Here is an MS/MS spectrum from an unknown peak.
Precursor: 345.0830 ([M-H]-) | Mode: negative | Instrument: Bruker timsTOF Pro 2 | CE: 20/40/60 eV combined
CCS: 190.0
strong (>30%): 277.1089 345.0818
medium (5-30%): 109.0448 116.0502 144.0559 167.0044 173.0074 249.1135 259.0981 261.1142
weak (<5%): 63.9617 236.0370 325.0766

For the [M-H]- case the neutral comes to 345.0830 + 1.0073 = 346.0903 Da.
Mass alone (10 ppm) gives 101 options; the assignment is C16H15FN4O2S, error +0.9 ppm, RDBE 11.
Reading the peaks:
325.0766 C16H13N4O2S-, loss of hydrogen fluoride (FH)
173.0074 C7H6FO2S-, loss of C9H8N4
144.0559 C8H6N3-, loss of C8H8FNO2S
63.9617 O2S-, loss of C16H14FN4
Interpreted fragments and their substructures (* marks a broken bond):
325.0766 *c1ccccc1CS(=O)(=O)NCc1ccc(-n2cccn2)nc1
173.0074 *S(=O)(=O)Cc1ccccc1F
144.0559 *c1ccc(-n2cccn2)nc1
Pretty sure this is 1-(2-fluorophenyl)-N-{[6-(1H-pyrazol-1-yl)pyridin-3-yl]methyl}methanesulfonamide, C16H15FN4O2S, SMILES O=S(=O)(Cc1ccccc1F)NCc1ccc(-n2cccn2)nc1.
